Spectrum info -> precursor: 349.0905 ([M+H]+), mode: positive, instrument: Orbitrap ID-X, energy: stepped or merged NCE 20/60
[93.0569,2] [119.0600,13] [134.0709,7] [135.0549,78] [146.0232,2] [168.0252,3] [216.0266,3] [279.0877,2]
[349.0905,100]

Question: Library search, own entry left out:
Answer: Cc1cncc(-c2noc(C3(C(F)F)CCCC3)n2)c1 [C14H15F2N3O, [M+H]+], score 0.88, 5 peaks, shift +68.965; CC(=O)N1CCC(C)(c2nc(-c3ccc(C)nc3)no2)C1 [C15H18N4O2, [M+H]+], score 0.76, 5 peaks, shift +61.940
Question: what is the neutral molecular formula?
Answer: C16H11F3N4O2
Question: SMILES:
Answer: Cc1ccc(-c2noc(-c3ccccc3NC(=O)C(F)(F)F)n2)cn1
